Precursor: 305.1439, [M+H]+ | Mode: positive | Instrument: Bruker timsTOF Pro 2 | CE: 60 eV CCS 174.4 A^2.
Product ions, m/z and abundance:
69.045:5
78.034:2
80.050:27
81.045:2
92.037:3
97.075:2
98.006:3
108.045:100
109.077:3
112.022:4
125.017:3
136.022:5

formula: C15H20N4OS
smiles: CCn1cc(C2CSCCN2C(=O)c2c[nH]cc2C)cn1
